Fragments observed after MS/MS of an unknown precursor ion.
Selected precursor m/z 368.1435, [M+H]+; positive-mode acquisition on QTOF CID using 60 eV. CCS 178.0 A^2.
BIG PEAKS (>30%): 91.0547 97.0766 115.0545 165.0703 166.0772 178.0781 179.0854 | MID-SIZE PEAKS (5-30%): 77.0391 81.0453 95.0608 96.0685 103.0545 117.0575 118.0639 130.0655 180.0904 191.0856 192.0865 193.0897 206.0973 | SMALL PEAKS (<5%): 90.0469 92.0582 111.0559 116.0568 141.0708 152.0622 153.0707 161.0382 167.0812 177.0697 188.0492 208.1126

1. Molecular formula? C20H21N3O2S
2. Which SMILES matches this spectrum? Cc1cnn(C)c1S(=O)(=O)N1Cc2ccccc2C(c2ccccc2)C1
